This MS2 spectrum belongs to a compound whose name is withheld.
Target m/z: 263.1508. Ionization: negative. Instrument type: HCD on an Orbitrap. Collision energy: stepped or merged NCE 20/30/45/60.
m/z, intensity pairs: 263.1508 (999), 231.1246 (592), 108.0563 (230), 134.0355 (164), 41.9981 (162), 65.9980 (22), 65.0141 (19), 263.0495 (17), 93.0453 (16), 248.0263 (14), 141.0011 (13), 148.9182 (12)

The [M-H]- assignment implies a neutral mass of 263.1508 + 1.0073 = 264.1581 Da.
5 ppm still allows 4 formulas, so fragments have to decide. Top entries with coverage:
C13H28OS2 -0.3 ppm, 48%
C8H21ClN8 +1.2 ppm, 0%
C13H20N4O2 -2.1 ppm, 97%
C12H24O6 +3.0 ppm, 0%
m/z 108.0563: C5H6N3- (C13H20N4O2); unassigned (C13H28OS2).
Final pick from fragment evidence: C13H20N4O2, at -2.1 ppm, RDBE 6.
How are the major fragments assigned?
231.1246 C12H15N4O-, loss of methanol (CH4O)
134.0355 C6H4N3O-, loss of C7H15NO
108.0563 C5H6N3-, loss of C8H13NO2
41.9981 CNO-, loss of C12H19N3O; cyanate
Which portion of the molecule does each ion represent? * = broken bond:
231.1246 *C1(C)CCCN(C(=O)Nc2ccnnc2C)C1
134.0355 *C(=O)Nc1ccnnc1C
108.0563 *Nc1ccnnc1C
Record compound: 3-methoxy-3-methyl-N-(3-methylpyridazin-4-yl)piperidine-1-carboxamide [C13H20N4O2] COC1(C)CCCN(C(=O)Nc2ccnnc2C)C1
